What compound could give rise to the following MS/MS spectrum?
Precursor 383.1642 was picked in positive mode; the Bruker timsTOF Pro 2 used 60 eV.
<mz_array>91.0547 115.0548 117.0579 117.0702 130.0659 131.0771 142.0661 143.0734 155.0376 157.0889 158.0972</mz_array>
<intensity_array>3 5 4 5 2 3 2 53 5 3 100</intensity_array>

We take [M+H]+, so the intact neutral weighs 383.1642 - 1.0073 = 382.1569 Da.
Of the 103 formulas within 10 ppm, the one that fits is C21H23ClN4O (+2.3 ppm, RDBE 12).
Assigned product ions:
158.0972 C11H12N+, loss of C10H12ClN3O
157.0889 C11H11N+, loss of C10H13ClN3O
155.0376 C7H8ClN2+, loss of C14H16N2O
143.0734 C10H9N+, loss of C11H15ClN3O
117.0579 C8H7N+, loss of C13H17ClN3O
115.0548 C9H7+, loss of C12H17ClN4O
Suggested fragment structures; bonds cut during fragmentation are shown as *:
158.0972 *C(C)c1cn(C)c2ccccc12
157.0889 *C(C)c1cn(C)c2ccccc12
117.0579 *c1cn(*)c2ccccc12
It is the C21H23ClN4O compound drawn as N1(C(=O)C(C)c2cn(C)c3ccccc23)CCN(c2ccc(Cl)cn2)CC1.
